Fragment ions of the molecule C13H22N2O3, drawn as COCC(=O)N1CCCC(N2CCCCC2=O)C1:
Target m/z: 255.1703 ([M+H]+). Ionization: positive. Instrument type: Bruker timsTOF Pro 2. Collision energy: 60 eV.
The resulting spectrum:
ABUNDANT [30-100%]: 80.0503 [C5H6N+] 82.0659 [C5H8N+] 84.0815 [C5H10N+] 96.0815 [C6H10N+]. LESS ABUNDANT [5-30%]: 68.0501 [C4H6N+] 70.0660 [C4H8N+] 79.0551 [C6H7+] 81.0577 [C5H7N+] 94.0657 [C6H8N+] 98.0974 [C6H12N+] 100.0763 [C5H10NO+] 124.0760 [C7H10NO+].
CCS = 155.9
